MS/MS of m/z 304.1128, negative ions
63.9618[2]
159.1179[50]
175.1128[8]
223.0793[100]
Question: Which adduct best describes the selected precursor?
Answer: [M-H]-
Question: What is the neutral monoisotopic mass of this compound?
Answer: 305.1198
Question: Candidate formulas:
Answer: C15H19N3O2S (+0.9 ppm), C11H22ClF2NO4 (-1.5 ppm), C13H21FNO4P (+2.8 ppm), C13H24NO3PS (-4.5 ppm), C15H16FN3O3 (+8.2 ppm); 39 CHNOPSFCl formulas within 10 ppm
Question: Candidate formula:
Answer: C15H19N3O2S
Question: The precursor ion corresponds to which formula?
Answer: C15H18N3O2S-
Question: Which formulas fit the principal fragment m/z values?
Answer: 223.0793 C12H15O2S-; 159.1179 C12H15-
Question: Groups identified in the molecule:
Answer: sulfone; benzene ring
Question: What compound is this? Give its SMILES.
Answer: O=S(=O)(Cc1c[nH]nn1)c1ccc(C2CCCCC2)cc1
Question: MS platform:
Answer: Bruker timsTOF Pro 2
Question: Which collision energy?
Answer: 40 eV
Question: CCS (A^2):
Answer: 189.2
